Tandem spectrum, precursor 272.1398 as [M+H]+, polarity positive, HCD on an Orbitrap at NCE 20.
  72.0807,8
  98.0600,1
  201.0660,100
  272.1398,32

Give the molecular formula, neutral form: C15H17N3O2
Interpreted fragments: 201.0660 C11H9N2O2+; 72.0807 C4H10N+
SMILES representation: COc1ccc2cc(NC(=O)N3CCCC3)ccc2n1
